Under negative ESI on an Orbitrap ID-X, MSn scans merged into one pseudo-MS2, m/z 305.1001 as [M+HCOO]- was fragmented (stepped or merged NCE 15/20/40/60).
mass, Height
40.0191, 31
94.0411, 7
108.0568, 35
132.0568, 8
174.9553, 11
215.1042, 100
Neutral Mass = 260.1022
Formula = C11H12N6O2
Precursor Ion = C12H13N6O4-
Groups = carboxylic acid, pyrrolidine
Smiles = O=C(O)c1cn(C2CCN(c3cnccn3)C2)nn1
